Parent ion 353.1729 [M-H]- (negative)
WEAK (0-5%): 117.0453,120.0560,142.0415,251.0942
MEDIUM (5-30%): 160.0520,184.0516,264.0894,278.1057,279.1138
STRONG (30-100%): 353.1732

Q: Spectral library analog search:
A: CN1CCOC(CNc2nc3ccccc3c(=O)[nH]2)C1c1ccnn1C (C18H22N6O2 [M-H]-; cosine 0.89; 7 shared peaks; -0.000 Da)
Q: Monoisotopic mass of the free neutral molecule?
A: 354.1804
Q: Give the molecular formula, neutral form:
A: C18H22N6O2
Q: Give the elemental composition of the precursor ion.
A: C18H21N6O2-
Q: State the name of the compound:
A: 2-({[(2S,3S)-4-methyl-3-(1-methyl-1H-imidazol-5-yl)morpholin-2-yl]methyl}amino)-3,4-dihydroquinazolin-4-one
Q: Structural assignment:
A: CN1CCOC(CNc2nc3ccccc3c(=O)[nH]2)C1c1cncn1C
Q: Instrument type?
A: Bruker timsTOF Pro 2
Q: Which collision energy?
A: stepped 20/40/60 eV
Q: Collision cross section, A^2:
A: 184.6
